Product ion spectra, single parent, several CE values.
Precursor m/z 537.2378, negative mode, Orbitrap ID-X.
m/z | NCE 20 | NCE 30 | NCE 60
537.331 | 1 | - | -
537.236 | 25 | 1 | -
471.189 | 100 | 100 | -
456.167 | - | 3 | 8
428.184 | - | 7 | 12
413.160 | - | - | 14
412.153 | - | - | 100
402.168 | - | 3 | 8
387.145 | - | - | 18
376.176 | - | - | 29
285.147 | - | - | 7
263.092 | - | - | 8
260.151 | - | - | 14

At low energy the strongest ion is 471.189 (C23H28ClN6O3-), but at high energy 412.153 (C21H23ClN5O2-) outgrows it.
adduct: [M-H]-
formula: C28H35ClN6O3
smiles: COc1c(Nc2ncc(Cl)c(NC3C4C=CC(C4)C3C(N)=O)n2)ccc2c1CCC(N1CCOCC1)CC2
